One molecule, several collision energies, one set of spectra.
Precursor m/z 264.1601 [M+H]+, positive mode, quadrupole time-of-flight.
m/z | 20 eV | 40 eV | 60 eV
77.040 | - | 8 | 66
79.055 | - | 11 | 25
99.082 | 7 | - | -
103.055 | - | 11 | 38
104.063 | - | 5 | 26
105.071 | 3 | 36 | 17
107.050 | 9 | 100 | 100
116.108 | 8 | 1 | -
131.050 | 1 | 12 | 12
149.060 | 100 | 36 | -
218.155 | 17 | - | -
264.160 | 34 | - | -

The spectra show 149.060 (C9H9O2+) as the strongest signal at low energy, with 107.050 (C7H7O+) taking its place at high energy.
1. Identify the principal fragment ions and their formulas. 218.155 C14H20NO+; 149.060 C9H9O2+; 131.050 C9H7O+; 107.050 C7H7O+; 105.071 C8H9+; 104.063 C8H8+; 103.055 C8H7+; 79.055 C6H7+
2. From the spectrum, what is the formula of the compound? C15H21NO3
3. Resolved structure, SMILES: CC(C)(C)CC(=O)NCc1ccc(CC(=O)O)cc1
